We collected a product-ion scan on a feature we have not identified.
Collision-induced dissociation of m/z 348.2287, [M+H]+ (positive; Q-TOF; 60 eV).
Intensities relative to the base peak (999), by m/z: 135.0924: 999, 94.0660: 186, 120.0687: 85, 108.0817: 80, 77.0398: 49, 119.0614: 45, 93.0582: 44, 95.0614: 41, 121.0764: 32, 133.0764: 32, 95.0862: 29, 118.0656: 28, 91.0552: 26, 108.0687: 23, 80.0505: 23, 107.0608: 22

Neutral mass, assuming [M+H]+: 348.2287 - 1.0073 = 347.2214 Da.
At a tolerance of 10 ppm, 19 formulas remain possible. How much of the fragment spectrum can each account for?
C19H29N3O3 +1.5 ppm, 93%
C13H30N7O2P +4.5 ppm, 94%
C12H26FN9O2 +6.0 ppm, 94%
C17H28F3N3O +8.6 ppm, 94%
C14H27F2N7O -8.9 ppm, 94%
Fragment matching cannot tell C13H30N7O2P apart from C19H29N3O3; the correct formula is C19H29N3O3 (+1.5 ppm, RDBE 7).
Subformula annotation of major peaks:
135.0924 C8H11N2+, loss of C11H19NO3
120.0687 C7H8N2+, loss of C12H22NO3
119.0614 C7H7N2+, loss of C12H23NO3
108.0817 C7H10N+, loss of C12H20N2O3
94.0660 C6H8N+, loss of C13H22N2O3
93.0582 C6H7N+, loss of C13H23N2O3
77.0398 C6H5+, loss of C13H25N3O3
Rough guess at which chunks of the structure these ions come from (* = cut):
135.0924 *C1CCCc2nn(C)cc21
120.0687 *C1CCCc2nn(*)cc21
119.0614 *C1CCCc2nn(*)cc21
108.0817 *NCC1(*)CCCCC1
Assigned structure COC(=O)CC1(CNC(=O)C2CCCc3nn(C)cc32)CCCCC1; molecular formula C19H29N3O3.
